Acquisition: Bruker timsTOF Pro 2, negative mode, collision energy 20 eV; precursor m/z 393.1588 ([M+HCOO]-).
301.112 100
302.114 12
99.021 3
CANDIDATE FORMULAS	C17H21FN4O3 (+2.4 ppm), C11H22FN8O2P (+5.3 ppm), C12H27F3N4S2 (-6.7 ppm); 57 CHNOPSFCl formulas within 10 ppm
FORMULA	C17H21FN4O3
SMILES	N(C(=O)CNC(=O)OCC)C(C)c1cnn(-c2ccc(F)cc2)c1C
